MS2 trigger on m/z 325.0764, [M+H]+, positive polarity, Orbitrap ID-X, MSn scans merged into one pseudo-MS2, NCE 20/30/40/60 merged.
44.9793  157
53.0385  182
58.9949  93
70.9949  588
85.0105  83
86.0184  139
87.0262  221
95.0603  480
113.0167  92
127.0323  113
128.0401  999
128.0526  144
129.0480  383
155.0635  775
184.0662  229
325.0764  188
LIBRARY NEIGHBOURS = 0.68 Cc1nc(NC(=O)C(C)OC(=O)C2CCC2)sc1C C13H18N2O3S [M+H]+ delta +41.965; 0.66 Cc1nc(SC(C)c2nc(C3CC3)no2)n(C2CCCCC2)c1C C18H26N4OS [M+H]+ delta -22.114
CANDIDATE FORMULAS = C11H16O11 (-0.4 ppm), C8H16F3N2O6P (-2.1 ppm), C15H17ClN2O2S (-2.5 ppm); 48 CHNOPSFCl formulas within 5 ppm
FORMULA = C15H17ClN2O2S
FRAGMENTS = 155.0635 C7H11N2S+, 129.0480 C5H9N2S+, 128.0401 C5H8N2S+
RDBE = 8
SMILES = Cc1cc(Cl)ccc1OC(C)C(=O)Nc1nc(C)c(C)s1
